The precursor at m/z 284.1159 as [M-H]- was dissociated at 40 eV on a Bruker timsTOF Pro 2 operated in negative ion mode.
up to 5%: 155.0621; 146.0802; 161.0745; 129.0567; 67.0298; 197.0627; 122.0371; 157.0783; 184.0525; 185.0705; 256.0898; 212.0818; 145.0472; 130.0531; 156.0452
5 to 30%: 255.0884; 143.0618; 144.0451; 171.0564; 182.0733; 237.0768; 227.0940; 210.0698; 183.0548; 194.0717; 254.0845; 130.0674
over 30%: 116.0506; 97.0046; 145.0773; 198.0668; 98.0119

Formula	C14H15N5O2
Smiles	c1cnn(-c2ccccc2CNC(=O)C2CNC(=O)N2)c1
